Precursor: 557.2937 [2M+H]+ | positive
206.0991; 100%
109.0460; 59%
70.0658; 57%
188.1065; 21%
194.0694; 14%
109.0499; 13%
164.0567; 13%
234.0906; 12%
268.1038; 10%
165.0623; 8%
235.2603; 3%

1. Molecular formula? C15H19FN2O2
2. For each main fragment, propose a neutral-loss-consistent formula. 188.1065 C12H14NO+; 70.0658 C4H8N+
3. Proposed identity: 1-[2-(2-fluorophenyl)acetyl]-N,N-dimethylpyrrolidine-2-carboxamide
4. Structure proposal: CN(C)C(=O)C1CCCN1C(=O)Cc1ccccc1F
5. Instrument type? Bruker timsTOF Pro 2
6. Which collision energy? 60 eV
7. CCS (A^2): 224.6
